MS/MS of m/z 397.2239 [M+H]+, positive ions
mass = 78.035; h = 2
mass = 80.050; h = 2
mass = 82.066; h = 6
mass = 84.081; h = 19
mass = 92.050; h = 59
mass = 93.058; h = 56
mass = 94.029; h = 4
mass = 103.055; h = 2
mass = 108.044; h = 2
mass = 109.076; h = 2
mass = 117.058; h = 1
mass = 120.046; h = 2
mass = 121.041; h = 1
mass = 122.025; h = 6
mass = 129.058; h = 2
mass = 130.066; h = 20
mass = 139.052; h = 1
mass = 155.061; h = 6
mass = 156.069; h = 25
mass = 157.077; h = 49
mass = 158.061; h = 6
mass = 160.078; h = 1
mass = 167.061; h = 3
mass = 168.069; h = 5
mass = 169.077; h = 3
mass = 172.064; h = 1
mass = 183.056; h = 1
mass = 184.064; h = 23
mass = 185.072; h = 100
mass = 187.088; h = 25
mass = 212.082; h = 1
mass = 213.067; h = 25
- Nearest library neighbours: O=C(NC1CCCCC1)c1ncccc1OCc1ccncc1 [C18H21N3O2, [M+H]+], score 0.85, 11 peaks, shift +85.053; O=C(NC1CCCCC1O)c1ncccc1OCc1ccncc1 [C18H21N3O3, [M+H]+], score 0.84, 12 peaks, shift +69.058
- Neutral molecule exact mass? 396.2161
- Candidate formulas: C13H30FN8O3P (+0.9 ppm), C22H28N4O3 (+1.2 ppm), C16H34Cl2N6O (-1.2 ppm), C19H29FN4O4 (-1.7 ppm), C17H26F2N8O (-7.9 ppm); 61 CHNOPSFCl formulas within 10 ppm
- What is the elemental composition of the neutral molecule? C22H28N4O3
- Substructures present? amide; pyridine; piperidine
- In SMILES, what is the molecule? N(C(=O)c1ncccc1OCc1ccncc1)C1CCN(C(=O)CC(C)C)CC1
- Instrument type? Bruker timsTOF Pro 2
- Energy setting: 60 eV
- Collision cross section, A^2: 189.8
